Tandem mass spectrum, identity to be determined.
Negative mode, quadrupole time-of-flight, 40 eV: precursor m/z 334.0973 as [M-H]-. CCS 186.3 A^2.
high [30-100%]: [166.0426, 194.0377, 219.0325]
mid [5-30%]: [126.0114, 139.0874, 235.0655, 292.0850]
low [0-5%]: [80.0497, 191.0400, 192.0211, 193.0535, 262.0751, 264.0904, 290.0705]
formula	C16H18ClN3O3
smiles	CC(=O)N1CC(NC(=O)C2CCN(c3cccc(Cl)c3)C2=O)C1
